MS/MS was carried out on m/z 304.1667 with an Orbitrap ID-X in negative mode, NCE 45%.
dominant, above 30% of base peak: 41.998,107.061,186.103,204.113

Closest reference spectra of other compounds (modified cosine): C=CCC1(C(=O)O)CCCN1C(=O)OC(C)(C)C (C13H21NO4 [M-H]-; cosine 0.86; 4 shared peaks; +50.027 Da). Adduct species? [M-H]-. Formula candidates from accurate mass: C16H23N3O3 (+0.1 ppm), C11H24ClN7O (+2.9 ppm), C11H23F4N3O2 (+4.4 ppm); 7 CHNOPSFCl formulas within 5 ppm. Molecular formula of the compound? C16H23N3O3. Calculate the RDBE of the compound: 7. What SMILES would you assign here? CC(C)(C)OC(=O)N1CCC(C(=O)Nc2ccccc2N)C1.
